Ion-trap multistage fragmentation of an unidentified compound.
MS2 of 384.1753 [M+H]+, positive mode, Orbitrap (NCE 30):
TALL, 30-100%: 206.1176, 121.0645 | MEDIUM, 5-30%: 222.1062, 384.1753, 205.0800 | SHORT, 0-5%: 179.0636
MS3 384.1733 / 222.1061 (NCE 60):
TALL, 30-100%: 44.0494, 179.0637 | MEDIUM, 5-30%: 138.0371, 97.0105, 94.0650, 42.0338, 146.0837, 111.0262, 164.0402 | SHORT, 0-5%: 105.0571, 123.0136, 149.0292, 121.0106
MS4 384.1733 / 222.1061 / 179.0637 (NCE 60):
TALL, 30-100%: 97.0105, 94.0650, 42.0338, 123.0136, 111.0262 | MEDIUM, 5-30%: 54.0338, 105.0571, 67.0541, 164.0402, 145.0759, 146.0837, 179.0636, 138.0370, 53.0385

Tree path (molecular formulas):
C21H26N3O2S+, minus C10H10O2 gives C11H16N3S+, minus C2H5N gives C9H11N2S+
Formula: C21H25N3O2S
Smiles: COc1ccc(CCC(=O)NCCn2nc(C)c(-c3cccs3)c2C)cc1
